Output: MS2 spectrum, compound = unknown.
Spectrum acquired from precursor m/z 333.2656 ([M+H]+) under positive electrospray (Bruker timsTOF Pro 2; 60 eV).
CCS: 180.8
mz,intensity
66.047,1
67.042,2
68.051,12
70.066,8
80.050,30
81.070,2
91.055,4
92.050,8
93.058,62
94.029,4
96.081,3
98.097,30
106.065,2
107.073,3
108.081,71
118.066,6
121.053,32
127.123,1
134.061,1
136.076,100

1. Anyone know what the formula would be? C19H32N4O
2. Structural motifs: amide; tertiary amine; piperidine; piperazine
3. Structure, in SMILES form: CC(C)c1[nH]ccc1C(=O)N1CCN(C2CCN(C)CC2)C(C)C1
